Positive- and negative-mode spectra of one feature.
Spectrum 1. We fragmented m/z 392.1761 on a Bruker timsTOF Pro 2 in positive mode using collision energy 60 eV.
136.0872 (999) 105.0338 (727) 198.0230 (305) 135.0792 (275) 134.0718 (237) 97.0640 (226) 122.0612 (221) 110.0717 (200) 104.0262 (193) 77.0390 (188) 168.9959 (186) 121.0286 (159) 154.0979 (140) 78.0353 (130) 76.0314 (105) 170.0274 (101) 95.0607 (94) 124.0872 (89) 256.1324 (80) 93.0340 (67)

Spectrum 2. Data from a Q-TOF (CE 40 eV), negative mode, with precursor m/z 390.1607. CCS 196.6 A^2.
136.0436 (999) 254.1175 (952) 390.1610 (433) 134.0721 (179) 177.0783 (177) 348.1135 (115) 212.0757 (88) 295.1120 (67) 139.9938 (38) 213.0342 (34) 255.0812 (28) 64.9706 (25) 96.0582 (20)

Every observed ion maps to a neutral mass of 391.1688 from 392.1761 as [M+H]+; 391.1680 from 390.1607 as [M-H]-.
Q: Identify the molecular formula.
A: C18H25N5O3S
Q: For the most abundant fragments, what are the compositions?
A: from the [M+H]+ precursor, 198.0230 C8H8NO3S+, 136.0872 C7H10N3+, 134.0718 C7H8N3+, 122.0612 C7H8NO+, 105.0338 C7H5O+
Q: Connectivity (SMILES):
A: Cc1nc2n(n1)CC(NC(=O)c1cccc(S(=O)(=O)N(C)C(C)C)c1)CC2
Q: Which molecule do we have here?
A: 3-[methyl(propan-2-yl)sulfamoyl]-N-{2-methyl-5H,6H,7H,8H-[1,2,4]triazolo[1,5-a]pyridin-6-yl}benzamide
